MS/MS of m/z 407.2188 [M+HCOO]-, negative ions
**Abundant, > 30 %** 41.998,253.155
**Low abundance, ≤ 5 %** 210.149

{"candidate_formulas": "C20H30N2O4 (+0.1 ppm), C10H28F2N8O4 (+1.2 ppm), C15H31ClN6O2 (+2.5 ppm), C21H31FN2S (+3.9 ppm), C11H29F3N8S (+5.0 ppm); 18 CHNOPSFCl formulas within 5 ppm", "formula": "C20H30N2O4", "fragments": "253.155 C13H21N2O3-; 210.149 C12H20NO2-; 41.998 CNO-", "diagnostic_ions": "41.998 = cyanate", "smiles": "CCCCC(C=O)NC(=O)C(CC(C)C)NC(=O)OCc1ccccc1", "name": "calpeptin", "instrument": "Orbitrap ID-X, MSn scans merged into one pseudo-MS2", "collision_energy": "NCE 15/20/40/60 merged"}
